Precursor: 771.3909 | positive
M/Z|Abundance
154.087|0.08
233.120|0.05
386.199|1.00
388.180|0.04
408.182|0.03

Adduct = [2M+H]+
Formula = C20H24FN5O2
Smiles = O=C1CCCCCN1CC(=O)N1CCn2c(Cc3cccc(F)c3)nnc2C1
Instrument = Bruker timsTOF Pro 2
Collision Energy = 40 eV
Ccs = 268.9
